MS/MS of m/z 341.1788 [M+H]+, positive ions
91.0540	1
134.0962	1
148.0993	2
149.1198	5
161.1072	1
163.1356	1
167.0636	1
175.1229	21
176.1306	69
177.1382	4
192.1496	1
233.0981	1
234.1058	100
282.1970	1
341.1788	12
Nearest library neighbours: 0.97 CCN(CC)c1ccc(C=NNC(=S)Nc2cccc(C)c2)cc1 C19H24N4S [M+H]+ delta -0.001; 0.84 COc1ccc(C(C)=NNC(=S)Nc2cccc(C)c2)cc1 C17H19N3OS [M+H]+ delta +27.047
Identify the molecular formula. C19H24N4S
Assigned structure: CCN(CC)c1ccc(C=NNC(=S)NCc2ccccc2)cc1
Instrument: Orbitrap ID-X
CE: NCE 20%
